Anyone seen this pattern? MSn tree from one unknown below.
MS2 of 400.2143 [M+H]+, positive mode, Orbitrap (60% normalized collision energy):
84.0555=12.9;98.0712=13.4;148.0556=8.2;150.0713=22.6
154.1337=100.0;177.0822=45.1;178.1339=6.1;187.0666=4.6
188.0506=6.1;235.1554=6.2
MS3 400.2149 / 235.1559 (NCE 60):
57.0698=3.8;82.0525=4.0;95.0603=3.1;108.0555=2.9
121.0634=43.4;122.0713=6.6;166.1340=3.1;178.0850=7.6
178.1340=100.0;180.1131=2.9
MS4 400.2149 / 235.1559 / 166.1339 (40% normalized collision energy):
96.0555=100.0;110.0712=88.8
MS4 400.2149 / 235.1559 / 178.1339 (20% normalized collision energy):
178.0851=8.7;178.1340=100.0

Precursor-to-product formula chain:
C21H27FN5O2+, minus C9H8FNO gives C12H19N4O+, minus C3H3NO gives C9H16N3+
C21H27FN5O2+, minus C9H8FNO gives C12H19N4O+, minus C2H3NO gives C10H16N3+
formula: C21H26FN5O2
smiles: c12ccc(F)cc1[nH]cc2CC(NC(C)=O)C(=O)Nc1cc(CC(C)(C)C)[nH]n1
name: N-[3-(2,2-dimethylpropyl)-1H-pyrazol-5-yl]-2-acetamido-3-(6-fluoro-1H-indol-3-yl)propanamide
